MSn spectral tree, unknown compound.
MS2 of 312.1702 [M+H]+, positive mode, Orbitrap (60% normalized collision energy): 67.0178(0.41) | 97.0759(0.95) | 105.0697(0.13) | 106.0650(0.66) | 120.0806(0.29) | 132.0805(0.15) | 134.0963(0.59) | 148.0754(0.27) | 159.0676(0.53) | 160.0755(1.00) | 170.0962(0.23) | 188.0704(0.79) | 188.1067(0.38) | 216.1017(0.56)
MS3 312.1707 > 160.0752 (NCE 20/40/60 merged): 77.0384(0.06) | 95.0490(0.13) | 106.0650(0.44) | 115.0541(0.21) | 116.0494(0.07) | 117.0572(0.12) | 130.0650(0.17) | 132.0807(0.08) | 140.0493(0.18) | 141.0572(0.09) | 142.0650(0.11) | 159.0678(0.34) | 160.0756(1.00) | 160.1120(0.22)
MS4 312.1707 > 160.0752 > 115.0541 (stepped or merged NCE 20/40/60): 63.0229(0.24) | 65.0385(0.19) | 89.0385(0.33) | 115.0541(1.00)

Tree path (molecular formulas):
C18H22N3O2+ -(C8H12N2O)-> C10H10NO+ -(CH3NO)-> C9H7+
Suggest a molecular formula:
C18H21N3O2
Write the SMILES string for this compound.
c1(C)cc(C)n(CC2CC(=O)N(c3ccc(CC)cc3)C2=O)n1
Exam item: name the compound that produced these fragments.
3-[(3,5-dimethylpyrazol-1-yl)methyl]-1-(4-ethylphenyl)pyrrolidine-2,5-dione
